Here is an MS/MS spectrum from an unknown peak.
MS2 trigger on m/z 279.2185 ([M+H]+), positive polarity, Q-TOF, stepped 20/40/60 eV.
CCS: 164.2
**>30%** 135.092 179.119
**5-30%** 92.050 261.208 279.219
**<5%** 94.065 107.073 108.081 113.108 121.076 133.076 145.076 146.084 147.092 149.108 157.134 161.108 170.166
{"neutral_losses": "H2O (water) to 261.208", "formula": "C15H26N4O", "groups": "alcohol; tertiary amine; aniline nitrogen; pyridine; piperazine", "smiles": "Cc1ccnc(N(C)CC(O)CN2CCN(C)CC2)c1"}
